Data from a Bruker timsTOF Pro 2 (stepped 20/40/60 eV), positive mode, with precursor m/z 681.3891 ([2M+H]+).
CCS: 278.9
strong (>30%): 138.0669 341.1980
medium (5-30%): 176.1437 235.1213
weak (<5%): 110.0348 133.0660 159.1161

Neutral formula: C19H24N4O2. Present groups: amide, benzene ring, pyrrolidine, pyrazole. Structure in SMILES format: CCn1cc(NC(=O)C(=O)N2CCCC2c2cccc(C)c2C)cn1.
